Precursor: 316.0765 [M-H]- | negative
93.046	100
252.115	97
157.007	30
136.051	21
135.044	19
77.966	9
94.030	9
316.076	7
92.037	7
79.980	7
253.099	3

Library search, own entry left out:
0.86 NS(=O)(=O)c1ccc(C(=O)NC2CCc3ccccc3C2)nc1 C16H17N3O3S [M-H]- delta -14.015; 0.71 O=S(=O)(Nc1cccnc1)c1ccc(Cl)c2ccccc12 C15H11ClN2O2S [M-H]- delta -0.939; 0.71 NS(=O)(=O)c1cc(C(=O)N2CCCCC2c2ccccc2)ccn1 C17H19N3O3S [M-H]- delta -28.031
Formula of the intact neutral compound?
C15H15N3O3S
Canonical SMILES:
NS(=O)(=O)c1ccc(C(=O)NC2CCc3ccccc32)nc1
Which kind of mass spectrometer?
Bruker timsTOF Pro 2
Collision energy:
40 eV
CCS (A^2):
183.6
